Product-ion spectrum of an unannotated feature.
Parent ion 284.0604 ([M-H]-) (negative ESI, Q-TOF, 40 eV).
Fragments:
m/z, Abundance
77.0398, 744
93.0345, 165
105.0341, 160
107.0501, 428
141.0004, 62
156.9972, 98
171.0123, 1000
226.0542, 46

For [M-H]- the neutral molecule weighs 284.0604 + 1.0073 = 285.0677.
formula_candidates=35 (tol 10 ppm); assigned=C12H15NO5S; error=+2.0 ppm; rdbe=6
Consistent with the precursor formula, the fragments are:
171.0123 C7H7O3S-, loss of C5H7NO2
156.9972 C6H5O3S-, loss of C6H9NO2
141.0004 C6H5O2S-, loss of C6H9NO3
107.0501 C7H7O-, loss of C5H7NO4S
105.0341 C7H5O-, loss of C5H9NO4S
93.0345 C6H5O-, loss of C6H9NO4S
77.0398 C6H5-, loss of C6H9NO5S
Structural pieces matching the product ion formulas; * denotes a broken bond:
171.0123 *S(=O)(=O)c1ccccc1OC
156.9972 *Oc1ccccc1S(*)(=O)=O
141.0004 *c1ccccc1S(*)(=O)=O
107.0501 *c1ccccc1OC
Formula C12H15NO5S - structure C=CCN(CC(=O)O)S(=O)(=O)c1ccccc1OC.
